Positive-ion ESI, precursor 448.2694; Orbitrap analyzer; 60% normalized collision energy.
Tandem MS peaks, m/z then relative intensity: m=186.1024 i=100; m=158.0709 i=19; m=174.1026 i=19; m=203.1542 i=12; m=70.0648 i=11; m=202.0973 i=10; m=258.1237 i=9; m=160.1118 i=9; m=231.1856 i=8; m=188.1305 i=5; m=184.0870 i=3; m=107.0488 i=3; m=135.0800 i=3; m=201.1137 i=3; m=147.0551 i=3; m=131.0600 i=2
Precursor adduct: [M+H]+. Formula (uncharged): C26H33N5O2. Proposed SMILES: CCOC(=O)c1nc(NCCCN2CCN(c3cc(C)ccc3C)CC2)c2ccccc2n1. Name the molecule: ethyl 4-({3-[4-(2,5-dimethylphenyl)piperazin-1-yl]propyl}amino)quinazoline-2-carboxylate.
